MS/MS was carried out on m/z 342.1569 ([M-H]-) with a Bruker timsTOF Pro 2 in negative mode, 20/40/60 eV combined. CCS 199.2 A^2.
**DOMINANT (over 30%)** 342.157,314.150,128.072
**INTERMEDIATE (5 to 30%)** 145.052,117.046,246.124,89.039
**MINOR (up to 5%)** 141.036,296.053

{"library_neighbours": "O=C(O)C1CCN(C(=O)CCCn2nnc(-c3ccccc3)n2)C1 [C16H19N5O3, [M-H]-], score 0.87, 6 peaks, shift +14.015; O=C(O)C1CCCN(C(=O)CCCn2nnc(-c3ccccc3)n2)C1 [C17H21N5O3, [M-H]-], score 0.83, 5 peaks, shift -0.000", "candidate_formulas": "C13H26FNO8 (-0.2 ppm), C17H21N5O3 (-0.8 ppm), C12H30ClN5S2 (+3.1 ppm), C16H25NO7 (+3.1 ppm); 41 CHNOPSFCl formulas within 10 ppm", "formula": "C17H21N5O3", "fragments": "145.052 C7H5N4-; 128.072 C6H10NO2-", "smiles": "CC1(C(=O)O)CCN(C(=O)CCCn2nnc(-c3ccccc3)n2)C1"}
